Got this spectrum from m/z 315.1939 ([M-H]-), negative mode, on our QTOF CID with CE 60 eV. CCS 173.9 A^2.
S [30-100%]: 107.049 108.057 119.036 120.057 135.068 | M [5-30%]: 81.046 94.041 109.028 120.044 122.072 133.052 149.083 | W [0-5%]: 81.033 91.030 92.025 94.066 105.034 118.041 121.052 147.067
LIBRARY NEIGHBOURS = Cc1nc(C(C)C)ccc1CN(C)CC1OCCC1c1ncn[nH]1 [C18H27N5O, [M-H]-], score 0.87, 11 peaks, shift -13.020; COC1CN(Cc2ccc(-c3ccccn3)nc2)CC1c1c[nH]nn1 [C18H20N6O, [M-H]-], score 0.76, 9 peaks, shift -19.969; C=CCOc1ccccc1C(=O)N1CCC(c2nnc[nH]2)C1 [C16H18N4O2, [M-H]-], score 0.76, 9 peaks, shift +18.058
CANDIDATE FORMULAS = C16H24N6O (+0.1 ppm), C8H26ClFN10 (-0.9 ppm), C13H25FN6O2 (-3.6 ppm), C15H28F4O2 (-4.3 ppm), C20H28O3 (-8.4 ppm); 16 CHNOPSFCl formulas within 10 ppm
FORMULA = C16H24N6O
PRECURSOR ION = C16H23N6O-
FRAGMENTS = 135.068 C6H7N4-, 108.057 C5H6N3-, 107.049 C7H7O-
RDBE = 8
SMILES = n1(CC2CC2)nccc1CN(C)CC1OCCC1c1ncn[nH]1
